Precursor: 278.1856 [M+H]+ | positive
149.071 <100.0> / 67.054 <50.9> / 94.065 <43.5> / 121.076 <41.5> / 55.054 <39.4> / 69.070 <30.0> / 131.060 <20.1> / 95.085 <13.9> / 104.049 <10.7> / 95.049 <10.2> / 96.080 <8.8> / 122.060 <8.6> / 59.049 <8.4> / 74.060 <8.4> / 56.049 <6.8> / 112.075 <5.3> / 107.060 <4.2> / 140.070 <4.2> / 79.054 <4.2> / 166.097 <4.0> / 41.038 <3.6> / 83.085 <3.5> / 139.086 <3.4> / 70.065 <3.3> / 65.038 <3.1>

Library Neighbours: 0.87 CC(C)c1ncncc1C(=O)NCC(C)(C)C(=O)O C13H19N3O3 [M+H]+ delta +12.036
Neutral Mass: 277.1790
Candidate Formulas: C10H24ClN7 (+0.5 ppm), C15H23N3O2 (-2.5 ppm), C8H20FN9O (+3.0 ppm)
Formula: C15H23N3O2
Fragments: 149.071 C8H9N2O+, 94.065 C6H8N+, 67.054 C5H7+
Smiles: CC(C)c1ncncc1C(=O)NC1CCOC(C)(C)C1
Instrument: Orbitrap ID-X
Collision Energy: NCE 60
